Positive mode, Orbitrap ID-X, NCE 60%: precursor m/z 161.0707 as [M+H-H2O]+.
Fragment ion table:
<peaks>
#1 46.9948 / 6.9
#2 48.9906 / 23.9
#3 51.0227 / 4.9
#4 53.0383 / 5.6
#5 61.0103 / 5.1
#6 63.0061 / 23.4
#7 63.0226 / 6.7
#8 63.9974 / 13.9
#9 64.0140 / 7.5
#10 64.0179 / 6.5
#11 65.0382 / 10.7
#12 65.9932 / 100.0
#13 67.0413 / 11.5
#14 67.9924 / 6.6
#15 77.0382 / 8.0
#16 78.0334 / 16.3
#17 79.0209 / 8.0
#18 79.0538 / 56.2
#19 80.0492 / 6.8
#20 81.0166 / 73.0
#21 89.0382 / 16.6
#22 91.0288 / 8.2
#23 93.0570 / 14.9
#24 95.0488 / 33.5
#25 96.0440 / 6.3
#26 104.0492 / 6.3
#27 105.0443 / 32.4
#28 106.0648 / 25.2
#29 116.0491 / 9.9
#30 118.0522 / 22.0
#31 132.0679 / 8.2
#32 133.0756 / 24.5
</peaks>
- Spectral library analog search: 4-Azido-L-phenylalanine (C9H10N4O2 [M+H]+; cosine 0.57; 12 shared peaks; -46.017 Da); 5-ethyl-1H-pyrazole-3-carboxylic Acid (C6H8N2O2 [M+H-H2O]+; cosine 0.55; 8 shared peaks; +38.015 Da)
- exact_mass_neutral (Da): 178.0742
- Candidate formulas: C9H10N2O2 (-1.3 ppm), C4H11ClN6 (+3.5 ppm)
- Elemental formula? C9H10N2O2
- Formula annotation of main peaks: 133.0756 C8H9N2+; 118.0522 C7H6N2+; 106.0648 C7H8N+; 105.0443 C6H5N2+; 89.0382 C7H5+
- NEUTRAL_LOSSES: CO (carbon monoxide) to 133.0756
- Tentative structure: O=C(O)c1ccc2c(n1)CCCN2
